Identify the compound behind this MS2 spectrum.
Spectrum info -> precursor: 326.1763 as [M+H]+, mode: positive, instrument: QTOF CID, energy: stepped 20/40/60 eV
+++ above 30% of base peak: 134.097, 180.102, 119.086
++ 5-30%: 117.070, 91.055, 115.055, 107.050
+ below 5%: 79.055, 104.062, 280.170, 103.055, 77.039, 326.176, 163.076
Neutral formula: C20H23NO3. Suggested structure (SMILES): CC(Cc1ccccc1)(NC(=O)Cc1ccc(CC)cc1)C(=O)O. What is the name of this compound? 2-[2-(4-ethylphenyl)acetamido]-2-methyl-3-phenylpropanoic acid.
